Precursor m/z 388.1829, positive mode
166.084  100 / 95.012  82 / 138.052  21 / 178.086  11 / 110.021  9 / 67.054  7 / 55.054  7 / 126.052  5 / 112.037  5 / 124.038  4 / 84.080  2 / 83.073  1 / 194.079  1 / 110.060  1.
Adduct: [M+H]+
Candidate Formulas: C14H23F2N9S (-2.3 ppm), C23H27ClFNO (-2.3 ppm), C18H24F3N3O3 (-3.5 ppm); 41 CHNOPSFCl formulas within 5 ppm
Formula: C18H24F3N3O3
Fragments: 166.084 C7H11F3N+; 138.052 C5H7F3N+; 95.012 C5H3O2+
Smiles: FC(F)(F)CN1CCCC(C(=O)NC2CCN(C(=O)c3ccoc3)CC2)C1
Instrument: Orbitrap ID-X
Collision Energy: 60% (normalized)
